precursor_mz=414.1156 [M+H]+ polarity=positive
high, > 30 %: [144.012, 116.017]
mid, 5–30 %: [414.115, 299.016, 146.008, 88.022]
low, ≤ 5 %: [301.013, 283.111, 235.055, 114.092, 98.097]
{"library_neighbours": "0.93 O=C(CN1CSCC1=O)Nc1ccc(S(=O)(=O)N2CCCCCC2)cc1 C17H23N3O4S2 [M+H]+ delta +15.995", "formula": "C17H23N3O5S2", "smiles": "CC1CN(S(=O)(=O)c2ccc(NC(=O)CN3CSCC3=O)cc2)CC(C)O1", "instrument": "Bruker timsTOF Pro 2", "collision_energy": "20 eV", "ccs": "202.2"}
